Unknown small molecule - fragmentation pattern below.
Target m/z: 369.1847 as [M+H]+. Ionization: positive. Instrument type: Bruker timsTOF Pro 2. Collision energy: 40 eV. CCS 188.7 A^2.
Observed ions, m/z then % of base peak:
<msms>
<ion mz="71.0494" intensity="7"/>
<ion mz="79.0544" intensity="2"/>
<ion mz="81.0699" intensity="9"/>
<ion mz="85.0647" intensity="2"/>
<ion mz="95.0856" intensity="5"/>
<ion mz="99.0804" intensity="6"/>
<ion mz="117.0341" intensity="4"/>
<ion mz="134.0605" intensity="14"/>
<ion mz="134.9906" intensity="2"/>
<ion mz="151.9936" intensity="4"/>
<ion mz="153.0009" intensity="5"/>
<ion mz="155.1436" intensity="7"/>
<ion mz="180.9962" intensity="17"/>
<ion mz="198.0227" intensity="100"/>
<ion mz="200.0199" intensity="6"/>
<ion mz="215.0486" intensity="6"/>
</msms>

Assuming [M+H]+, what neutral mass results? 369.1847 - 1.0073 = 368.1774 Da.
10 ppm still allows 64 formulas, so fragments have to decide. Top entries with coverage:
C18H28N2O4S +1.2 ppm, 97%
C18H26ClFN4O -1.3 ppm, 88%
C13H29ClN6O2S +3.5 ppm, 87%
C15H26F2N2O6 +4.2 ppm, 85%
m/z 153.0009 fits C18H28N2O4S (as C7H5O2S+) and rules out C18H26ClFN4O.
With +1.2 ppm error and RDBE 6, C18H28N2O4S fits the fragments better than the alternatives.
My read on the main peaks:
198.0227 C8H8NO3S+, loss of C10H21NO
180.9962 C8H5O3S+, loss of C10H24N2O
155.1436 C10H19O+, loss of C8H10N2O3S
134.0605 C8H8NO+, loss of C10H21NO3S
81.0699 C6H9+, loss of C12H20N2O4S
Match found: C18H28N2O4S / Cc1ccc(C(=O)NCC2CCCOC2C(C)(C)C)cc1S(N)(=O)=O
